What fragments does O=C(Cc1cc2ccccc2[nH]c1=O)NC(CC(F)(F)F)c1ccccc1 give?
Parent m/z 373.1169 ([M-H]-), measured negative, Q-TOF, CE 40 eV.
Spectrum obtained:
      m/z Intensity       Ion
  184.041        22 C11H6NO2-
  183.056         6 C11H7N2O-
  158.061       100  C10H8NO-
  130.066         3    C9H8N-
